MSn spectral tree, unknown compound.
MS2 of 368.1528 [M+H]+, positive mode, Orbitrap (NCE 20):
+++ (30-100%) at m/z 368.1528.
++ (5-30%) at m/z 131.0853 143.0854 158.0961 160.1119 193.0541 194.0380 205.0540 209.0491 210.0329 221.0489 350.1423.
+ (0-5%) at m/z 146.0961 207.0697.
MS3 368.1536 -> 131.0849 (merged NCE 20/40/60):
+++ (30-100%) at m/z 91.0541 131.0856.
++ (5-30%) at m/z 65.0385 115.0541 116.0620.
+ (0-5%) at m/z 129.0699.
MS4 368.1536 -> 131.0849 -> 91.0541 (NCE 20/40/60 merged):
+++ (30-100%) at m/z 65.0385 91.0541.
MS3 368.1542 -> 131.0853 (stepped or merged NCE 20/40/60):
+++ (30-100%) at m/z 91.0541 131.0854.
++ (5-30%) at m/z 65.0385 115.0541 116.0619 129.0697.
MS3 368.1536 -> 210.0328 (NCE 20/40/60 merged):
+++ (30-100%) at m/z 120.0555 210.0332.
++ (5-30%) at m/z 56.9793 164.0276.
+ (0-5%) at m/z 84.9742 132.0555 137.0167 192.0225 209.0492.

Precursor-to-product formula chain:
C19H22N5OS+ -(C9H11N5OS)-> C10H11+ -(C3H4)-> C7H7+
formula: C19H21N5OS
smiles: Cn1cc(-c2nc(C(=O)N3CC(CN)C(c4ccccc4)C3)cs2)cn1
